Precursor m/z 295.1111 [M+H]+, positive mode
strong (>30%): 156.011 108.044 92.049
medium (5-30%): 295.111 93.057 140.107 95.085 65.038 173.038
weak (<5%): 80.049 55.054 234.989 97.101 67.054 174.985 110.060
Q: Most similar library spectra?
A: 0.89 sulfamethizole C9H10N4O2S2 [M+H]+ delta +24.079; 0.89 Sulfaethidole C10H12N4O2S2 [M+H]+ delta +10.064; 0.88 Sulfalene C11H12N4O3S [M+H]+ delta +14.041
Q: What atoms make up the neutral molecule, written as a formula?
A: C14H18N2O3S
Q: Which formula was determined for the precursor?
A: C14H19N2O3S+
Q: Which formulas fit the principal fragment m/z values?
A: 156.011 C6H6NO2S+; 108.044 C6H6NO+; 92.049 C6H6N+
Q: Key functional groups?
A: amide, sulfonamide, pyridine
Q: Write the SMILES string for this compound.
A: O=C(NS(=O)(=O)Cc1cccnc1)C1CCC2CC2C1
Q: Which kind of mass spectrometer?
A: Orbitrap ID-X
Q: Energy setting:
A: merged NCE 20/30/60
